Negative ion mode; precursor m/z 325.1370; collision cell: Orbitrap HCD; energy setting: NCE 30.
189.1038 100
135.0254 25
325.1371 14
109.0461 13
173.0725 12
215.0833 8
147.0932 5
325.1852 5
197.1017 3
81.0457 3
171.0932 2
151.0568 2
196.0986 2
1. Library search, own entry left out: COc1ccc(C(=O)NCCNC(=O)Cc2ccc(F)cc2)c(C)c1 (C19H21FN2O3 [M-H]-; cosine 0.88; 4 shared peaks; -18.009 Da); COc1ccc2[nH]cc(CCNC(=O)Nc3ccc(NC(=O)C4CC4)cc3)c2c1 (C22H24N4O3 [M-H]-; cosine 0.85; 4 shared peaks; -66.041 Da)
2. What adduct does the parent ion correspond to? [M-H]-
3. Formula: C19H19FN2O2
4. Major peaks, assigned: 215.0833 C12H11N2O2-, 189.1038 C11H13N2O-, 173.0725 C10H9N2O-, 135.0254 C8H4FO-, 109.0461 C7H6F-
5. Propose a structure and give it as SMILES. CC(=O)Nc1cccc2c1CCCN2C(=O)Cc1cccc(F)c1
